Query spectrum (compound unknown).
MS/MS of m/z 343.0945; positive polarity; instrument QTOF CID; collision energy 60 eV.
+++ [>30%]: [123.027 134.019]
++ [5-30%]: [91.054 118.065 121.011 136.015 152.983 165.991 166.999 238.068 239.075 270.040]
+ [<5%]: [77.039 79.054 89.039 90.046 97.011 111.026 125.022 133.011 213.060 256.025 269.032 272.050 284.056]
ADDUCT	[M+H]+
PRECURSOR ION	C18H19N2OS2+
DIAGNOSTIC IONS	77.039 = phenyl
FORMULA	C18H18N2OS2
GROUPS	amide, benzene ring, thiophene, thiazole
SMILES	c1(-c2csc(-c3ccc(C)cc3)n2)ccc(CCNC(C)=O)s1
